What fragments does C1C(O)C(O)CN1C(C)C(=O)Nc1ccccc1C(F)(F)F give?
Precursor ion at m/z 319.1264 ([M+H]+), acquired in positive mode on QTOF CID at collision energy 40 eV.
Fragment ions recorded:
LOW [up to 5%] | 94.0653
MID [5 to 30%] | 112.0759
HIGH [over 30%] | 130.0868
